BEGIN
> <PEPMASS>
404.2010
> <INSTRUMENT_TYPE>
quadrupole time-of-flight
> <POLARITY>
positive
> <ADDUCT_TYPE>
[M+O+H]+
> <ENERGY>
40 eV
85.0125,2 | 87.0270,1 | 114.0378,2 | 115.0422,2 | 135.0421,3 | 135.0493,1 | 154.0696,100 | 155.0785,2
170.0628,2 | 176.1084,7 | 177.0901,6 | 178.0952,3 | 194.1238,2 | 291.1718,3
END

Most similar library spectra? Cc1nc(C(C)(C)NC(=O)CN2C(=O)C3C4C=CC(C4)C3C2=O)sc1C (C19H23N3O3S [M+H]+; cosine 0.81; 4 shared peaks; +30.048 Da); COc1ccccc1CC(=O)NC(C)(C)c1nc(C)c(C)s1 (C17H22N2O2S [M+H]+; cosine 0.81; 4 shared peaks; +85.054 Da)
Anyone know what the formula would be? C21H29N3O2S
What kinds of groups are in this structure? amide, methoxy, secondary amine, benzene ring, pyrrolidine, thiazole
Deduced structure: COc1ccc(C2CCCN2C(=O)CNC(C)(C)c2nc(C)c(C)s2)cc1
What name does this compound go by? 2-{[2-(4,5-dimethyl-1,3-thiazol-2-yl)propan-2-yl]amino}-1-[2-(4-methoxyphenyl)pyrrolidin-1-yl]ethan-1-one
